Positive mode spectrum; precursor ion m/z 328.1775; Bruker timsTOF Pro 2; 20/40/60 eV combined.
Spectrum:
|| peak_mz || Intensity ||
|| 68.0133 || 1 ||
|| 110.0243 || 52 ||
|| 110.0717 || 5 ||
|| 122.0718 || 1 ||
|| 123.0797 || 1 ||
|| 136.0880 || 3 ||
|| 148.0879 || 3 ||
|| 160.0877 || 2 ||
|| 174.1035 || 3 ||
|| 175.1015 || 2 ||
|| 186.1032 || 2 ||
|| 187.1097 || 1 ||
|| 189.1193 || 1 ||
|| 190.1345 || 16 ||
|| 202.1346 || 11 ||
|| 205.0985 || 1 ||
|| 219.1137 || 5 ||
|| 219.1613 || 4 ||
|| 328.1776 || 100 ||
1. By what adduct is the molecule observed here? [M+H]+
2. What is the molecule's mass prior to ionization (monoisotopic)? 327.1695
3. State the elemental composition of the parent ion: C17H22N5O2+
4. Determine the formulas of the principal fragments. 202.1346 C12H16N3+; 190.1345 C11H16N3+; 110.0243 C5H4NO2+
5. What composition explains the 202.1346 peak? C12H16N3+
6. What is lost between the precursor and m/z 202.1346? C5H6N2O2
7. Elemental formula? C17H21N5O2
8. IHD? 10
9. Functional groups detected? amide, pyrrolidine
10. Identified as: 3-cyclopropyl-5-[(3R,4R)-4-cyclopropyl-1-(5-methyl-1,3-oxazole-4-carbonyl)pyrrolidin-3-yl]-1H-1,2,4-triazole
11. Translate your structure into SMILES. Cc1ocnc1C(=O)N1CC(c2nc(C3CC3)n[nH]2)C(C2CC2)C1
